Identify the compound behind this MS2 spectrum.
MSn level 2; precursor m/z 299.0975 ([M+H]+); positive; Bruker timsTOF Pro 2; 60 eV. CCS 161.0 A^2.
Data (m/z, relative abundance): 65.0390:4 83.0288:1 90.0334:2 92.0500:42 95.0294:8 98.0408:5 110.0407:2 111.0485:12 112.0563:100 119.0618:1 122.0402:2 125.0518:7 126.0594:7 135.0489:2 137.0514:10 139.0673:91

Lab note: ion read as [M+H]+, so M = 299.0975 - 1.0073 = 298.0902 Da.
46 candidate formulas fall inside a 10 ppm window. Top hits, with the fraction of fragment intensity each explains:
C10H9F3N8 0.0 ppm, 100%
C12H12F6N2 -0.8 ppm, 100%
C12H15FN4O2S +0.8 ppm, 100%
Candidates C12H15FN4O2S and C10H9F3N8 share identical fragment coverage; final call C12H15FN4O2S (+0.8 ppm, RDBE 7).
The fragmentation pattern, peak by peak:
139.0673 C7H8FN2+, loss of C5H8N2O2S
137.0514 C7H6FN2+, loss of C5H10N2O2S
125.0518 C6H6FN2+, loss of C6H10N2O2S
112.0563 C6H7FN+, loss of C6H9N3O2S
95.0294 C6H4F+, loss of C6H12N4O2S
92.0500 C6H6N+, loss of C6H10FN3O2S
Candidate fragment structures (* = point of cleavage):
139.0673 *CNc1cccc(F)c1N*
137.0514 *CNc1cccc(F)c1N*
125.0518 *Nc1cccc(F)c1N*
95.0294 *c1cccc(F)c1*
Formula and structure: C12H15FN4O2S; CCCNc1cccc(F)c1NS(=O)(=O)c1c[nH]cn1
